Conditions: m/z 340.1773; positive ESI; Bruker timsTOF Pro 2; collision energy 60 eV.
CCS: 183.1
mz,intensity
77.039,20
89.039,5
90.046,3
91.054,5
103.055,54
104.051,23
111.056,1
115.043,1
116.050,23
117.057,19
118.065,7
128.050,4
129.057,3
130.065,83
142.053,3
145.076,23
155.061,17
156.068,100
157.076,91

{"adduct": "[M+H]+", "neutral_mass": "339.1695", "formula": "C18H21N5O2", "fragments": "157.076 C10H9N2+, 156.068 C10H8N2+, 155.061 C10H7N2+, 145.076 C9H9N2+, 77.039 C6H5+", "diagnostic_ions": "77.039 = phenyl", "smiles": "Cn1cc(OC2COCC2NCc2nccn2-c2ccccc2)cn1"}
